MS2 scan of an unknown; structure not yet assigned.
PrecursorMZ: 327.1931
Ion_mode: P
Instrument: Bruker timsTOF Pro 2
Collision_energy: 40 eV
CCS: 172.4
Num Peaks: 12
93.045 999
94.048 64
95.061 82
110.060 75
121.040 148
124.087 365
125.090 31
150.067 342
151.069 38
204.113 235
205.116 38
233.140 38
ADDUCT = [M+H]+
FORMULA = C17H22N6O
NAME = N,6-dimethyl-N-[1-(2-methylpyrimidine-4-carbonyl)piperidin-4-yl]pyridazin-3-amine
SMILES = Cc1ccc(N(C)C2CCN(C(=O)c3ccnc(C)n3)CC2)nn1
